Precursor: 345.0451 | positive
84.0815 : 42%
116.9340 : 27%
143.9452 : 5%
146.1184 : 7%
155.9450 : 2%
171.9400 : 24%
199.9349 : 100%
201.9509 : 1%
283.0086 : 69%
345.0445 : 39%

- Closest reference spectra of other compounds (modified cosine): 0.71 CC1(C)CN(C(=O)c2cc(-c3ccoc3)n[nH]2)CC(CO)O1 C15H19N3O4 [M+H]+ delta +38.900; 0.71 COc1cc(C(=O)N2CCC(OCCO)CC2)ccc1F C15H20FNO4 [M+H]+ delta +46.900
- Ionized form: [M+H]+
- MONOISOTOPIC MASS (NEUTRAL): 344.0372
- Neutral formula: C13H17BrN2O4
- Annotated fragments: 283.0086 C11H12BrN2O2+, 199.9349 C6H3BrNO2+, 84.0815 C5H10N+
- Contained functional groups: amide, alcohol, pyridine, piperidine, aryl bromide
- Which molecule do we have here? 3-bromo-5-[3-(2-hydroxyethoxy)piperidine-1-carbonyl]-1,2-dihydropyridin-2-one
- Translate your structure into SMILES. O=C(c1c[nH]c(=O)c(Br)c1)N1CCCC(OCCO)C1
- Instrument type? Bruker timsTOF Pro 2
- Energy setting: stepped 20/40/60 eV
- Collision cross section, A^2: 169.5
